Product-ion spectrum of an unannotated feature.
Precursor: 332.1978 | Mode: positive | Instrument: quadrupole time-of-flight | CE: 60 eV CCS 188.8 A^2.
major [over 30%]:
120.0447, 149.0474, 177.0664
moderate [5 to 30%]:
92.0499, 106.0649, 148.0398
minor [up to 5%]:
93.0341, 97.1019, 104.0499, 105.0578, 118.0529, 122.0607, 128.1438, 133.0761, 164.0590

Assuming [M+H]+, subtracting the adduct gives 332.1978 - 1.0073 = 331.1905 Da for the neutral.
The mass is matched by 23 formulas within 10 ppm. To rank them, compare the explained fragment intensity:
C18H25N3O3 +2.8 ppm, 98%
C13H26ClN7O +5.4 ppm, 80%
C11H22FN9O2 +7.5 ppm, 68%
Looks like C18H25N3O3 is the answer: fragments fit, +2.8 ppm, RDBE 8.
With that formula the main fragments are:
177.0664 C9H9N2O2+, loss of C9H17NO
149.0474 C8H7NO2+, loss of C10H19N2O
148.0398 C8H6NO2+, loss of C10H20N2O
133.0761 C8H9N2+, loss of C10H17NO3
122.0607 C7H8NO+, loss of C11H18N2O2
120.0447 C7H6NO+, loss of C11H20N2O2
106.0649 C7H8N+, loss of C11H18N2O3
105.0578 C7H7N+, loss of C11H19N2O3
92.0499 C6H6N+, loss of C12H20N2O3
Candidate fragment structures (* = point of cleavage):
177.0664 *CNc1ccc2oc(=O)n(C)c2c1
149.0474 *c1ccc2oc(=O)n(C)c2c1
148.0398 *c1ccc2oc(=O)n(C)c2c1
Pretty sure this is CN(CC1CCCCC1)C(=O)CNc1ccc2oc(=O)n(C)c2c1 - formula checks out as C18H25N3O3.
